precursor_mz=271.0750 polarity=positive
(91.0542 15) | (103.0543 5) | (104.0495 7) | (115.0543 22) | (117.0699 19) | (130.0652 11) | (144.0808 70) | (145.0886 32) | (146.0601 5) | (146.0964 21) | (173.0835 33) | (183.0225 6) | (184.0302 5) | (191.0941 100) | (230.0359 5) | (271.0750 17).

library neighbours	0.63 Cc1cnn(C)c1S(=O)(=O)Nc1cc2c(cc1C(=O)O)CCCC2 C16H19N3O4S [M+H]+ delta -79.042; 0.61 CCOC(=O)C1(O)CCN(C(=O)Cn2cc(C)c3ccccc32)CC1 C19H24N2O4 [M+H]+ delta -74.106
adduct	[M+H]+
candidate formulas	C11H14N2O4S (+1.1 ppm), C14H10F4O (+3.5 ppm), C6H9F3N6O3 (-4.1 ppm); 19 CHNOPSFCl formulas within 5 ppm
formula	C11H14N2O4S
fragments	191.0941 C11H13NO2+; 173.0835 C11H11NO+; 144.0808 C10H10N+
smiles	C=CCN(C)c1ccc(S(N)(=O)=O)cc1C(=O)O
instrument	Orbitrap ID-X, MSn scans merged into one pseudo-MS2
collision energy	NCE 15/20/40/60 merged
